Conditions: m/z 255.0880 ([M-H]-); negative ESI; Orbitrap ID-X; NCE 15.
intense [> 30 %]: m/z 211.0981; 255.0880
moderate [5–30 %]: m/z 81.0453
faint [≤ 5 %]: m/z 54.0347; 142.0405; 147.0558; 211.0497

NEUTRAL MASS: 256.0960
CANDIDATE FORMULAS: C8H13ClN8 (+0.4 ppm), C9H17FO7 (-2.2 ppm), C12H16O6 (+2.3 ppm), C13H12N4O2 (-2.9 ppm), C6H17FN6S2 (+4.9 ppm); 9 CHNOPSFCl formulas within 5 ppm
FORMULA: C13H12N4O2
FRAGMENTS: 211.0981 C12H11N4-, 81.0453 C4H5N2-
NEUTRAL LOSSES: CO2 (carbon dioxide) to 211.0981
SMILES: n1c(-c2ccn(C)n2)n(CC(=O)O)c2ccccc12
